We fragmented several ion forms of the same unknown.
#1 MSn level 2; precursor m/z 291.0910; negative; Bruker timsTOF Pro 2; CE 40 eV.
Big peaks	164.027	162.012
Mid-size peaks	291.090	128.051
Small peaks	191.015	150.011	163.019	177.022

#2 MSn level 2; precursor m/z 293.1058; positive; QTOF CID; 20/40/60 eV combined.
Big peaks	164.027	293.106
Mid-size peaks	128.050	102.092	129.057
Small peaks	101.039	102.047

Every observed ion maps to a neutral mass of 292.0983 from 291.0910 as [M-H]-; 292.0985 from 293.1058 as [M+H]+.
{"formula": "C15H17ClN2O2", "fragments": "from the [M-H]- precursor, 164.027 C9H7ClN-, 162.012 C9H5ClN-, 150.011 C8H5ClN-, 128.051 C9H6N-", "smiles": "O=C(Cc1c[nH]c2cc(Cl)ccc12)NCC1CCOC1", "name": "2-(6-chloro-1H-indol-3-yl)-N-[(oxolan-3-yl)methyl]acetamide"}
